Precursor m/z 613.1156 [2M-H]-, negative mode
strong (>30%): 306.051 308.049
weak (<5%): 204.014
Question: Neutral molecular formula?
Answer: C15H14ClNO4
Question: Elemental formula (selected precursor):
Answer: C30H27Cl2N2O8-
Question: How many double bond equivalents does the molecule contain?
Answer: 9
Question: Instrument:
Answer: Bruker timsTOF Pro 2
Question: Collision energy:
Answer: 20/40/60 eV combined
Question: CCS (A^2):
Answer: 222.5
